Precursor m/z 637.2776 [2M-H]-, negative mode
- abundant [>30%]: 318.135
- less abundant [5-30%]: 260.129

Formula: C17H21NO5
Fragments: 318.135 C17H20NO5-, 260.129 C15H18NO3-
Smiles: c1(OCC(=O)O)ccc(C(=O)NC2(C)CCOC2C2CC2)cc1
Instrument: Bruker timsTOF Pro 2
Collision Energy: 20 eV
Ccs: 251.6
